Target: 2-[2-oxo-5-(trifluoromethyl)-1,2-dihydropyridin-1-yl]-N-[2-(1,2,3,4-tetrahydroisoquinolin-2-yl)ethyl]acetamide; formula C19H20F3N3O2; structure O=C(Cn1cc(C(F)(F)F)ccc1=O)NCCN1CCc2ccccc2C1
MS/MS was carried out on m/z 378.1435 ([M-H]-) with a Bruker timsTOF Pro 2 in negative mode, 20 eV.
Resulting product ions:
#1 mz[176.033]=100
#2 mz[378.144]=20
#3 mz[156.026]=12
#4 mz[110.042]=12
#5 mz[318.128]=2
CCS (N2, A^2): 189.5
